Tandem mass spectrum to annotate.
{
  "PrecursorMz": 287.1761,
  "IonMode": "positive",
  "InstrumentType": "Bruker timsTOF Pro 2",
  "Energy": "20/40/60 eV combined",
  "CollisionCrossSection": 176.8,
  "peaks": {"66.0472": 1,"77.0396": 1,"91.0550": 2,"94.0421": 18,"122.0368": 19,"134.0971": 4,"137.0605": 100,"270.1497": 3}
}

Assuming [M+H]+, subtracting the adduct gives 287.1761 - 1.0073 = 286.1688 Da for the neutral.
There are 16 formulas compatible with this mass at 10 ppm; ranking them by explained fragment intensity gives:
C17H22N2O2 +2.4 ppm, 98%
C14H23FN2O3 -1.6 ppm, 96%
C14H26N2O2S -9.3 ppm, 96%
Selected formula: C17H22N2O2 (error +2.4 ppm, RDBE 8).
Consistent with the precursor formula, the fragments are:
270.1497 C17H20NO2+, loss of ammonia (H3N)
137.0605 C8H9O2+, loss of C9H14N2
134.0971 C9H12N+, loss of C8H11NO2
122.0368 C7H6O2+, loss of C10H17N2
94.0421 C6H6O+, loss of C11H17N2O
Result: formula C17H22N2O2, SMILES COc1ccc(CNCc2cccc(N(C)C)c2)cc1O
